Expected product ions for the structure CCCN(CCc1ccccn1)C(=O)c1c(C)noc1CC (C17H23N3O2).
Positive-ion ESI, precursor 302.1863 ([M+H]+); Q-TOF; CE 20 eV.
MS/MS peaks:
106.065	100% C7H8N+
138.055	57% C7H8NO2+
191.118	10% C11H15N2O+
197.129	7% C10H17N2O2+
302.187	92% C17H24N3O2+
CCS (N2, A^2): 172.7
